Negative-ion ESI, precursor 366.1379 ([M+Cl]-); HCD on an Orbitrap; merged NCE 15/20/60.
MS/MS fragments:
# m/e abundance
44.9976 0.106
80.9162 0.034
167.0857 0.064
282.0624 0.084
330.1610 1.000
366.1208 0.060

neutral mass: 331.1685
formula: C21H21N3O
neutral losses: ClH (hydrogen chloride) to 330.1610
smiles: c1(Cc2ccccc2)ccc(C(=O)Nc2c3c(nn2C)CCC3)cc1
